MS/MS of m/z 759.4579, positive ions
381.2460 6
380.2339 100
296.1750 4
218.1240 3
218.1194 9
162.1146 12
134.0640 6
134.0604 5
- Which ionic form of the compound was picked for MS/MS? [2M+H]+
- Formula: C23H29N3O2
- Determine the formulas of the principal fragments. 380.2339 C23H30N3O2+; 296.1750 C18H22N3O+; 218.1194 C13H16NO2+; 134.0604 C8H8NO+
- Structure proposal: Cc1cc(C(=O)N2CCC(c3ccncc3)CC2)ccc1NC(=O)CC(C)C
- What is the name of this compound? 3-methyl-N-{2-methyl-4-[4-(pyridin-4-yl)piperidine-1-carbonyl]phenyl}butanamide
- Instrument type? Bruker timsTOF Pro 2
- Collision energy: 60 eV
- CCS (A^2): 284.0
